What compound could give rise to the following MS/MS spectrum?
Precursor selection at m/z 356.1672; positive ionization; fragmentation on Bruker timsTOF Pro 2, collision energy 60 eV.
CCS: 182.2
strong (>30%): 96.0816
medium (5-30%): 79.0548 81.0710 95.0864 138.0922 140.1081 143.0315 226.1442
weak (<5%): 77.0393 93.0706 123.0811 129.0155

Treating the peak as [M+H]+ leaves a neutral of 356.1672 - 1.0073 = 355.1599 Da.
Formula: C18H23F2NO4, +1.2 ppm, RDBE 7 (one of 52 candidates at 10 ppm).
How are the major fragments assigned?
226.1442 C12H20NO3+, loss of C6H4F2O
140.1081 C8H14NO+, loss of C10H10F2O3
96.0816 C6H10N+, loss of C12H14F2O4
95.0864 C7H11+, loss of C11H13F2NO4
81.0710 C6H9+, loss of C12H15F2NO4
Rough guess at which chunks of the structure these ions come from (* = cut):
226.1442 *CCCC(=O)N1CCCC(CCC(=O)O)C1
96.0816 *CC1CCCN(*)C1
Correct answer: O=C(O)CCC1CCCN(C(=O)CCCOc2ccc(F)cc2F)C1 with formula C18H23F2NO4
